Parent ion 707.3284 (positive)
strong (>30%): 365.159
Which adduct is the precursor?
[2M+Na]+
What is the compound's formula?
C18H22N4O3
Key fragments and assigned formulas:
365.159 C18H22N4NaO3+
Which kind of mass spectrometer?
Bruker timsTOF Pro 2
Which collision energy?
60 eV
Collision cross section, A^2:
262.3
